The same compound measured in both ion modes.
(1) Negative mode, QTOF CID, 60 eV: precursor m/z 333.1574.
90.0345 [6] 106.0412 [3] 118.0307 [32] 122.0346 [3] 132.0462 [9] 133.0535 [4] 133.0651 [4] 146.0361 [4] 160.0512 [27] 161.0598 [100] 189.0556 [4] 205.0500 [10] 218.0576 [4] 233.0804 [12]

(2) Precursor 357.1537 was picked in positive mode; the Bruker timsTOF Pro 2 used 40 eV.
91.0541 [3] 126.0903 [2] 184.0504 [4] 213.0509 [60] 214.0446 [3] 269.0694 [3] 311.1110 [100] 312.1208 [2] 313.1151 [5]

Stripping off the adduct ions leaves 334.1647 from 333.1574 as [M-H]-, 334.1645 from 357.1537 as [M+Na]+.
Q: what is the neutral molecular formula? C16H22N4O4. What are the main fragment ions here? from the [M-H]- precursor, 218.0576 C10H8N3O3-; 160.0512 C8H6N3O-; 146.0361 C7H4N3O-. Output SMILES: CCOC(=O)c1c(C)nn2c(=O)cc(CN3CCOCC3C)[nH]c12. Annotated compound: ethyl 2-methyl-5-[(3-methylmorpholin-4-yl)methyl]-7-oxo-4H,7H-pyrazolo[1,5-a]pyrimidine-3-carboxylate.
